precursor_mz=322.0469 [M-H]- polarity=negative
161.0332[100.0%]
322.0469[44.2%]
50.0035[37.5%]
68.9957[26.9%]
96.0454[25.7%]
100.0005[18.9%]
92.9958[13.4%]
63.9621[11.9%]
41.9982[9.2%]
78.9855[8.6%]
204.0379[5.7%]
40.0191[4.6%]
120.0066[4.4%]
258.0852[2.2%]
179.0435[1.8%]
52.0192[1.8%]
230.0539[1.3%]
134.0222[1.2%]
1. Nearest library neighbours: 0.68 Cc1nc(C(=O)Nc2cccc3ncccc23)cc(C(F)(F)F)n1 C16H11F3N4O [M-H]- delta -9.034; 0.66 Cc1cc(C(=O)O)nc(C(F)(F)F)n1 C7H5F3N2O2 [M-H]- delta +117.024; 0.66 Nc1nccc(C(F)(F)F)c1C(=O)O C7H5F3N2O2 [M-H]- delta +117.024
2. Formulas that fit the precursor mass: C9H19Cl2NO7 (+1.0 ppm), C11H12F3N3O3S (-3.0 ppm), C8H14Cl2F3N5O (+4.4 ppm); 38 CHNOPSFCl formulas within 5 ppm
3. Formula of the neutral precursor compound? C11H12F3N3O3S
4. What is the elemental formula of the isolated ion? C11H11F3N3O3S-
5. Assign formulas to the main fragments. 161.0332 C6H4F3N2-; 96.0454 C5H6NO-; 78.9855 CH3O2S-; 68.9957 CF3-; 63.9621 O2S-; 50.0035 C3N-; 41.9982 CNO-; 40.0191 C2H2N-
6. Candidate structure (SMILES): Cc1nc(C(=O)NC2CCS(=O)(=O)C2)cc(C(F)(F)F)n1
7. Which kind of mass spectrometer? Orbitrap ID-X, MSn scans merged into one pseudo-MS2
8. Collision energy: stepped or merged NCE 20/40/45/60
